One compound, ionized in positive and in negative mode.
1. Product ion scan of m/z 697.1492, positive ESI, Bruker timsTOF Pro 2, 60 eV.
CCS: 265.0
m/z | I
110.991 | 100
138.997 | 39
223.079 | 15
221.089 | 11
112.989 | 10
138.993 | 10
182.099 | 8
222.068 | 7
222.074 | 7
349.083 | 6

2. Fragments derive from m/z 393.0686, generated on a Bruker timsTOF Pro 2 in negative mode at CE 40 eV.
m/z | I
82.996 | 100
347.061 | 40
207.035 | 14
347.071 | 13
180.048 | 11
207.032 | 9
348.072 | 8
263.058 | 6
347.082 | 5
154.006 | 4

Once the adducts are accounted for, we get 348.0710 from 697.1492 as [2M+H]+, 348.0704 from 393.0686 as [M+HCOO]-.
Assigned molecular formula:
C17H17ClN2O2S
Identify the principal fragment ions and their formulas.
from the [2M+H]+ precursor, 222.068 C12H13ClNO+; 138.993 C7H4ClO+; 110.991 C5H3OS+
Candidate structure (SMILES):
O=C(NC1CCN(C(=O)c2cccc(Cl)c2)CC1)c1ccsc1
